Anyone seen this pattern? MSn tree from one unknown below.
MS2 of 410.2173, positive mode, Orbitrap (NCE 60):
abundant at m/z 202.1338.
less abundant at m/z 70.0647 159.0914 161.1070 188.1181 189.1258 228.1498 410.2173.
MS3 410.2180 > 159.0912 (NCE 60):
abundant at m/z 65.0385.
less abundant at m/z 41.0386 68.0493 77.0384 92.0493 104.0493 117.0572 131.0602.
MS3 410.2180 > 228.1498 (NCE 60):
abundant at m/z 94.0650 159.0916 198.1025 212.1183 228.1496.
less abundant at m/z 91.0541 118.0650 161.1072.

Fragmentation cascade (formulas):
C20H27F3N5O+ -(C10H16F3N3O)-> C10H11N2+
C20H27F3N5O+ -(C6H9F3N2O)-> C14H18N3+
Adduct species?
[M+H]+
What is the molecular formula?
C20H26F3N5O
Structure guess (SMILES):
O=C1C(N2CCN(c3nc(C4CC4)nc4c3CCC4)CC2)CCN1CC(F)(F)F
